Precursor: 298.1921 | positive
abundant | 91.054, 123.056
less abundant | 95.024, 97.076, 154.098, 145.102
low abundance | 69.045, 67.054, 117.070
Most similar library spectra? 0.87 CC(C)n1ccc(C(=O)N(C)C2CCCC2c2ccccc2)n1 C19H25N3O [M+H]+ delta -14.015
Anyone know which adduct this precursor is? [M+H]+
What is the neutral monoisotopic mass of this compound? 297.1841
Possible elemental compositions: C10H25ClFN7 (+1.4 ppm), C15H24FN3O2 (-1.5 ppm), C18H23N3O (+2.4 ppm), C16H28NO2P (-3.2 ppm); 15 CHNOPSFCl formulas within 10 ppm
Deduce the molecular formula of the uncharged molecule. C18H23N3O
Count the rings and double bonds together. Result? 9
Proper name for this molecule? 1-ethyl-N-methyl-N-(2-phenylcyclopentyl)-1H-pyrazole-4-carboxamide
Elucidated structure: CCn1cc(C(=O)N(C)C2CCCC2c2ccccc2)cn1
Instrument: Bruker timsTOF Pro 2
CE: 40 eV
CCS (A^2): 169.1
